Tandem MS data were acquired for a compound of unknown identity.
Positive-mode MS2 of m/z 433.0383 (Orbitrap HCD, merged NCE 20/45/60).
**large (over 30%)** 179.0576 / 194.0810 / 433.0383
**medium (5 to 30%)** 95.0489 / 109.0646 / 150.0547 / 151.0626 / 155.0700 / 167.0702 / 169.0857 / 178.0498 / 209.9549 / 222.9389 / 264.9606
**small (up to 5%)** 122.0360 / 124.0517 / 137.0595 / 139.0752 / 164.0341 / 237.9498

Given [M+H]+, one obtains M = 433.0383 - 1.0073 = 432.0310 Da.
The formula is C19H17BrN2O5 (-2.5 ppm, RDBE 12).
Key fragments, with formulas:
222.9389 C9H4BrO2+, loss of C10H14N2O3
194.0810 C10H12NO3+, loss of C9H6BrNO2
179.0576 C9H9NO3+, loss of C10H9BrNO2
169.0857 C9H13O3+, loss of C10H5BrN2O2
150.0547 C8H8NO2+, loss of C11H10BrNO3
Likely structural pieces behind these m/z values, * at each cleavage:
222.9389 *C(=O)c1cc2cc(Br)ccc2o1
194.0810 *N=Cc1c(OC)cc(OC)cc1OC
169.0857 *c1c(OC)cc(OC)cc1OC
Structure: COc1cc(OC)c(C=NNC(=O)c2cc3cc(Br)ccc3o2)c(OC)c1 (C19H17BrN2O5).
